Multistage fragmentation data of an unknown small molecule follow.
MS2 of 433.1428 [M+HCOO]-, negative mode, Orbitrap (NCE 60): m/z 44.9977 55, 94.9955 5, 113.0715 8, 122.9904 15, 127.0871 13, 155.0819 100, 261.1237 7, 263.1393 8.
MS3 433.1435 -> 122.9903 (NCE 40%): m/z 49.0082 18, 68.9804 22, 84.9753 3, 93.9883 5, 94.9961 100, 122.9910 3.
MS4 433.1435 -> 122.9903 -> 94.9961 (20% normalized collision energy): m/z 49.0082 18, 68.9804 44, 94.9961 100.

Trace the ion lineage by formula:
C21H25N2O6S- -(C15H22N2O5)-> C6H3OS- -(CO)-> C5H3S-
FORMULA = C20H24N2O4S
SMILES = COc1ccc(C(O)CNC(=O)C2CCCN2C(=O)Cc2cccs2)cc1
